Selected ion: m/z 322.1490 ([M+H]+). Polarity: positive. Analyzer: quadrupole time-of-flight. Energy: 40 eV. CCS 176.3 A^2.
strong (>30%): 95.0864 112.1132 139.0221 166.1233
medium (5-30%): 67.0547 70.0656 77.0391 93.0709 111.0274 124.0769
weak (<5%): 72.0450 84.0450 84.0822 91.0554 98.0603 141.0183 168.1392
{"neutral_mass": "321.1399", "fragments": "166.1233 C10H16NO+; 139.0221 C7H7OS+; 112.1132 C7H14N+; 95.0864 C7H11+; 67.0547 C5H7+", "diagnostic_ions": "77.0391 = phenyl", "formula": "C17H23NO3S", "smiles": "Cc1ccc(S(=O)(=O)CCC(=O)NC(C2CC2)C2CC2)cc1"}
